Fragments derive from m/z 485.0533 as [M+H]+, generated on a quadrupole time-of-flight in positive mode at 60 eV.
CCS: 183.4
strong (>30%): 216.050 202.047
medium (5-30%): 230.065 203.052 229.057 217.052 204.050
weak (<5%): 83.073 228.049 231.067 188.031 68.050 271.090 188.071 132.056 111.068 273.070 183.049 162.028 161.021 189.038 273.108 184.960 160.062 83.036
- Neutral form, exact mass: 484.0470
- Exercise: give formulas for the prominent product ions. 230.065 C8H7F3N5+; 228.049 C8H5F3N5+; 216.050 C7H5F3N5+; 204.050 C6H5F3N5+; 83.073 C5H9N+; 68.050 C4H6N+
- Give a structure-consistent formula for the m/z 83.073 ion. C5H9N+
- What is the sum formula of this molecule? C18H16BrF3N6O2
- RDBE: 12
- What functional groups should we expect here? amide; aniline nitrogen; benzene ring; piperazine; pyrimidine; trifluoromethyl; aryl bromide
- Enter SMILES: O=C(COc1ccc(Br)cc1)N1CCN(c2cc(C(F)(F)F)nc3ncnn23)CC1
- What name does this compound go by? 2-(4-bromophenoxy)-1-{4-[5-(trifluoromethyl)-[1,2,4]triazolo[1,5-a]pyrimidin-7-yl]piperazin-1-yl}ethan-1-one
